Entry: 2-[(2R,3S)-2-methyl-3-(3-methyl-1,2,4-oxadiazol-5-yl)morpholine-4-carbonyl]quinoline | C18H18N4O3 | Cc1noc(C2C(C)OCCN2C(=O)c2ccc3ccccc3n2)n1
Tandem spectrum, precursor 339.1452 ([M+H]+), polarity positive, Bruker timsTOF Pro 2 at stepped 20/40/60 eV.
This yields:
m/z|intensidad
101.0396|42
128.0504|999
146.0610|23
156.0452|94
255.1138|272
321.1356|24
339.1459|388
